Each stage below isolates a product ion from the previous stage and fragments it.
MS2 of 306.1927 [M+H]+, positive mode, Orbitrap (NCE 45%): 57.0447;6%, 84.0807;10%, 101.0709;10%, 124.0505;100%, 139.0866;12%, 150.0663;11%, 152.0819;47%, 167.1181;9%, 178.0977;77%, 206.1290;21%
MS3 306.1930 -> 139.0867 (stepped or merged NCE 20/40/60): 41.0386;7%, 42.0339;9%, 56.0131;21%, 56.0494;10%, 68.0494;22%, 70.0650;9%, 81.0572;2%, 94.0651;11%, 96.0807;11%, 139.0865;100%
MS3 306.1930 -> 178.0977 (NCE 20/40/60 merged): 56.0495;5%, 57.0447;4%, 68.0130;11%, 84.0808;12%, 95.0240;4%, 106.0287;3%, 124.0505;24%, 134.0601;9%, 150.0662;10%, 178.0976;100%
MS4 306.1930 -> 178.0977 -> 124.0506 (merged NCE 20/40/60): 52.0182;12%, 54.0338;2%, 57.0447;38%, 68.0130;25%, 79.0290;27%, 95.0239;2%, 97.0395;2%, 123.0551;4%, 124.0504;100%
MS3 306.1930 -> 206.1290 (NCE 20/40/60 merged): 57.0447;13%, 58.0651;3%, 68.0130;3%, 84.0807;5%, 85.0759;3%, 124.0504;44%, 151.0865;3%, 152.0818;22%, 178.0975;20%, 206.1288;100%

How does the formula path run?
C15H24N5O2+ -(C8H13N3O)-> C7H11N2O+
C15H24N5O2+ -(C6H12N2O)-> C9H12N3O+ -(C4H6)-> C5H6N3O+
C15H24N5O2+ -(C4H8N2O)-> C11H16N3O+
Deduce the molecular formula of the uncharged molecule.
C15H23N5O2
Inferred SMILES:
CCOc1cc(N2CCC(N3CCCNC3=O)CC2)ncn1
